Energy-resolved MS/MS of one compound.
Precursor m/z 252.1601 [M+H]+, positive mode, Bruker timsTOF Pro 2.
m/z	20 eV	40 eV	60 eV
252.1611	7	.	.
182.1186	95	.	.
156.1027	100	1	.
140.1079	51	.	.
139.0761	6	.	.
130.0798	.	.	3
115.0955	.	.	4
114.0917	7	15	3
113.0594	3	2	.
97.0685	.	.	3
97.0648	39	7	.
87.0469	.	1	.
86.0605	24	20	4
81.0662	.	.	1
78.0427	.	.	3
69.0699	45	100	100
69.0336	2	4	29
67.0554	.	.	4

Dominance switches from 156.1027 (C8H14NO2+) to 69.0699 (C5H9+) across the collision energy range.
Fragment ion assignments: 182.1186 C10H16NO2+, 156.1027 C8H14NO2+, 140.1079 C8H14NO+, 114.0917 C6H12NO+, 97.0648 C6H9O+, 86.0605 C4H8NO+, 69.0699 C5H9+, 69.0336 C4H5O+
Formula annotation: C14H21NO3
Annotation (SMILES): C#CCCOC(=O)CC(C)NC(=O)C1CCCC1
Chemical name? but-3-yn-1-yl 3-(cyclopentylformamido)butanoate
